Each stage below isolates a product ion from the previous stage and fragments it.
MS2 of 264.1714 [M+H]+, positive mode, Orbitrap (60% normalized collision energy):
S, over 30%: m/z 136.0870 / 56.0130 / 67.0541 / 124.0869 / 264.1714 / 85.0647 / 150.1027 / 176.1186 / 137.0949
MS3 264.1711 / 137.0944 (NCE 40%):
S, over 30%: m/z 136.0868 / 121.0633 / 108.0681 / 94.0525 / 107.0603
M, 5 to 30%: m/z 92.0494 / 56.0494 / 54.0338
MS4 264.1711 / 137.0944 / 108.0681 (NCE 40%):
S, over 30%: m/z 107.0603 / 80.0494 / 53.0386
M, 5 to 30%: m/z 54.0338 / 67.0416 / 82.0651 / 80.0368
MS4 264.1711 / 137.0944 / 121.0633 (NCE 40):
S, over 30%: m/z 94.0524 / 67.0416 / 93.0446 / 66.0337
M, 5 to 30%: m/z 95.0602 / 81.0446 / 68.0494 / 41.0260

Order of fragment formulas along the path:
C14H22N3O2+, minus C7H11O2 gives C7H11N3+, minus CH3N gives C6H8N2+
C14H22N3O2+, minus C7H11O2 gives C7H11N3+, minus CH4 gives C6H7N3+
formula	C14H21N3O2
smiles	CCc1cc(N2CCCC(CCC(=O)O)C2)ncn1
